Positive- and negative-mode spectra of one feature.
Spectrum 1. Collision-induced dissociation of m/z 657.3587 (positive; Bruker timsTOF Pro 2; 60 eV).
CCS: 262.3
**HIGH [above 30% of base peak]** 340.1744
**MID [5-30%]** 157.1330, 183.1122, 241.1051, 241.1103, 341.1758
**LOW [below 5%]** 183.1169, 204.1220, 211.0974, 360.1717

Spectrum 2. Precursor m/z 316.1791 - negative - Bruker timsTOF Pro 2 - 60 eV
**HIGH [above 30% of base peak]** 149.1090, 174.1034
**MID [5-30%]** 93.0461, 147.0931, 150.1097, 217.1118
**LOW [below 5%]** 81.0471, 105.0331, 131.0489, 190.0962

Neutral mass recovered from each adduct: 317.1847 from 657.3587 as [2M+Na]+, 317.1864 from 316.1791 as [M-H]-.
formula	C16H23N5O2
fragments	from the [2M+Na]+ precursor, 340.1744 C16H23N5NaO2+
smiles	CC(=O)NC(C)(C)c1noc(-c2cc(C3CCCCC3)n[nH]2)n1
